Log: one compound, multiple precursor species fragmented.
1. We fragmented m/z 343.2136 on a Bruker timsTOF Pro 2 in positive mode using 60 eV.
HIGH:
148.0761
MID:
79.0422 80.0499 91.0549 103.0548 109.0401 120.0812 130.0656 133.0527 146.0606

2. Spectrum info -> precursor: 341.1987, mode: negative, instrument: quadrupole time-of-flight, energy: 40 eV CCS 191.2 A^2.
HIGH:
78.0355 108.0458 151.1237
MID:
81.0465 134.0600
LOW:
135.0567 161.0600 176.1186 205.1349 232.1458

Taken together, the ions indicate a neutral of 342.2063 from 343.2136 as [M+H]+; 342.2060 from 341.1987 as [M-H]-.
Composition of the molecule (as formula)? C19H26N4O2. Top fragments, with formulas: from the [M+H]+ precursor, 148.0761 C9H10NO+, 120.0812 C8H10N+, 109.0401 C5H5N2O+, 80.0499 C5H6N+, 79.0422 C5H5N+. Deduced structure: CCC(CC)n1ncc(C(=O)NC2CCOC2c2ccncc2)c1C. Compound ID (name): 5-methyl-1-(pentan-3-yl)-N-[(2R,3S)-2-(pyridin-4-yl)oxolan-3-yl]-1H-pyrazole-4-carboxamide.
